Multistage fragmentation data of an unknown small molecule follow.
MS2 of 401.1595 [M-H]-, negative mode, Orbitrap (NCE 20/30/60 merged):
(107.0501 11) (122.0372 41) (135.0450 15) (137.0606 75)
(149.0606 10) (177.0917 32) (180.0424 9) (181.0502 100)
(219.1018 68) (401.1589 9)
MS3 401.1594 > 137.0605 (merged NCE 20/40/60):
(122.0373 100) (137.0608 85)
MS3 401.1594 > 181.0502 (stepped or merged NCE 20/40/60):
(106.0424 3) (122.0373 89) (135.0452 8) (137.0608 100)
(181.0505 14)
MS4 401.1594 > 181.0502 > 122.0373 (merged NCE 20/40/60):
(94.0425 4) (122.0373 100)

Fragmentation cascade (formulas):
C22H25O7- -(C14H16O5)-> C8H9O2-
C22H25O7- -(C13H16O3)-> C9H9O4- -(C2H3O2)-> C7H6O2-
Molecular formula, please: C22H26O7
Annotation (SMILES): CCCC1=CC2=C(CO1)C(=O)C(C)(O)C(OC(=O)c1c(C)cc(OC)cc1O)C2
